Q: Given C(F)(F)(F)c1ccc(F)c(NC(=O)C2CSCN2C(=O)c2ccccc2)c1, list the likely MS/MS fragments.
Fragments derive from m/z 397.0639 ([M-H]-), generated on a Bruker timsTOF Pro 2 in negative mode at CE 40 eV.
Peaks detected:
strong (>30%): 186.017 [C8H3F3NO-]
medium (5-30%): 166.011 [C8H2F2NO-] 244.005 [C10H5F3NOS-] 331.071 [C17H10F3N2O2-]
weak (<5%): 146.061 [C9H8NO-] 160.040 164.018 [C8H6NOS-] 178.029 [C7H4F4N-] 210.016
